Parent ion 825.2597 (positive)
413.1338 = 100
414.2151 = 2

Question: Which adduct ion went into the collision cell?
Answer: [2M+H]+
Question: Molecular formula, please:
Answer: C20H15F3N6O
Question: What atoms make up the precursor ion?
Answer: C40H31F6N12O2+
Question: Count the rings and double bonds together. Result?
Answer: 15
Question: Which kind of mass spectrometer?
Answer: Bruker timsTOF Pro 2
Question: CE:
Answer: 20 eV
Question: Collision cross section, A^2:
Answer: 286.9
